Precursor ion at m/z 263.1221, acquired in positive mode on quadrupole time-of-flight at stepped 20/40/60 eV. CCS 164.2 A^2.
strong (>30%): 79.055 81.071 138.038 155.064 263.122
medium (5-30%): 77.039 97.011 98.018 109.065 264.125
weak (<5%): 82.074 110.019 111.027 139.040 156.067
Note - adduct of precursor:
[M+H]+
Give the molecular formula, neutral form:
C14H18N2OS
Suggested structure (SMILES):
C1(C2CC2)CC1C(=O)NCc1nc(C2CC2)cs1
